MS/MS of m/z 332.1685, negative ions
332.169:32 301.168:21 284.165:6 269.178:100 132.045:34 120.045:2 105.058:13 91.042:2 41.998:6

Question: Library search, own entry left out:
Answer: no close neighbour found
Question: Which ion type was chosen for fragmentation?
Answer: [M-H]-
Question: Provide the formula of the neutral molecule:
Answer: C19H27NO2S
Question: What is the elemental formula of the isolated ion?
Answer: C19H26NO2S-
Question: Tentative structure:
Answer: C[S+]([O-])Cc1cccc(NC(=O)C2CCC3CCCCC3C2)c1
Question: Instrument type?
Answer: Orbitrap ID-X, MSn scans merged into one pseudo-MS2
Question: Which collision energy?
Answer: NCE 20/30/40/60 merged
